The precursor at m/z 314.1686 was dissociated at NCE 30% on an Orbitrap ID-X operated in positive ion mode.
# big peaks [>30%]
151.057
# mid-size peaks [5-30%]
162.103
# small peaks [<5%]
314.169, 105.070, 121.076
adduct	[M+H]+
formula	C18H23N3S
fragments	162.103 C9H12N3+, 151.057 C9H11S+
smiles	c1ccc(N2CCN(Cc3csc4c3CCCC4)CC2)nc1
name	1-(PYRIDIN-2-YL)-4-[(4,5,6,7-TETRAHYDRO-1-BENZOTHIOPHEN-3-YL)METHYL]PIPERAZINE
